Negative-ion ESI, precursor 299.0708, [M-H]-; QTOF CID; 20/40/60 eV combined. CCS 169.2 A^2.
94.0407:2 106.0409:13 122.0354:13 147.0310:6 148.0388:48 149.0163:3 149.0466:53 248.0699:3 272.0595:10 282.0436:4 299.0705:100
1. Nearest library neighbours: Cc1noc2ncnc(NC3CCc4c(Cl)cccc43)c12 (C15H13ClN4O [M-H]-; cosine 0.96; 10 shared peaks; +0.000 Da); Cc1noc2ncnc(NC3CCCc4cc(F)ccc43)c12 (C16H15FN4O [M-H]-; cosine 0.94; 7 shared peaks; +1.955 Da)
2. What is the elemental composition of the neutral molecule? C15H13ClN4O
3. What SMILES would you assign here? n1cnc(NC2CCc3cc(Cl)ccc32)c2c(C)noc12
